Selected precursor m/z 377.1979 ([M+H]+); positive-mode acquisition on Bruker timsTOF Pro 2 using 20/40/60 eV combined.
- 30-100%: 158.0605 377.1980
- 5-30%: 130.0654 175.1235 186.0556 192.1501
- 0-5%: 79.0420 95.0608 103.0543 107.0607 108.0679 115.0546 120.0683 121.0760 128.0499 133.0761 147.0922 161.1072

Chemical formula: C22H24N4O2
Suggested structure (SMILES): O=C(Cc1cc2ccccc2[nH]c1=O)NCC1CCN(c2ccncc2)CC1
